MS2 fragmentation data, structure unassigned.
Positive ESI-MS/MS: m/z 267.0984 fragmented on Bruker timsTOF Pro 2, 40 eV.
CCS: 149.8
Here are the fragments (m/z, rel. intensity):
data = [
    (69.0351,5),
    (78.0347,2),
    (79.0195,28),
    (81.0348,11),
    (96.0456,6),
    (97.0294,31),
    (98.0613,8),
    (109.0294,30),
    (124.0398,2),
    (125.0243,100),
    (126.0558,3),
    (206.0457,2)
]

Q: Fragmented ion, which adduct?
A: [M+H]+
Q: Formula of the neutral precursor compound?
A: C12H14N2O5
Q: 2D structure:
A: CN1CC(C(=O)NCc2ccc(C(=O)O)o2)CC1=O
